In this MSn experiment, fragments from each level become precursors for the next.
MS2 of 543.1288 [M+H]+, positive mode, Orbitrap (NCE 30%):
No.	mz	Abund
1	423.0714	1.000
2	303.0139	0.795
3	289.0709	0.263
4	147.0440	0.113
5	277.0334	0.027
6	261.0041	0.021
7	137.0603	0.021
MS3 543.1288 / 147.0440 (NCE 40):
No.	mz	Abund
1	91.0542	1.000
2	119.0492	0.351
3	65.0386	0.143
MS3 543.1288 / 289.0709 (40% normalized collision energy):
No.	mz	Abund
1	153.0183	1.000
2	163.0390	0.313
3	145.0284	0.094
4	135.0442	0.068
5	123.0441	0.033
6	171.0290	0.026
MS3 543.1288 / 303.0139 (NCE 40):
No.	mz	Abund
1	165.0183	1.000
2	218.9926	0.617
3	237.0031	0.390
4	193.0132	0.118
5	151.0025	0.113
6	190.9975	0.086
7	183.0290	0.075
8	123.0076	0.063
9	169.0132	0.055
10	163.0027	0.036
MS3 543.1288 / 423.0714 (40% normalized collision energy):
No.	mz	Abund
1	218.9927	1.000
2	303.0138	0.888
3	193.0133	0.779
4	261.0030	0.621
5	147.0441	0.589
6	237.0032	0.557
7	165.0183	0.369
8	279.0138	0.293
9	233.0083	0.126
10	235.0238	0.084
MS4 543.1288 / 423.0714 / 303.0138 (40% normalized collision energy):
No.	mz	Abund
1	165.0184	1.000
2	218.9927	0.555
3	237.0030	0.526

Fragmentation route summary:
C30H23O10+, minus C21H16O8 gives C9H7O2+
C30H23O10+, minus C15H10O4 gives C15H13O6+
C30H23O10+, minus C16H16O2 gives C14H7O8+
C30H23O10+, minus C8H8O gives C22H15O9+, minus C8H8O gives C14H7O8+
{"formula": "C30H22O10", "class": "Biflavonoids and polyflavonoids", "np_class": "Shikimates and Phenylpropanoids > Flavonoids", "smiles": "O=C1CC(c2ccc(O)cc2)Oc2cc(O)c(-c3c(O)cc(O)c4c3OC(c3ccc(O)cc3)CC4=O)c(O)c21", "name": "Rhusflavone"}
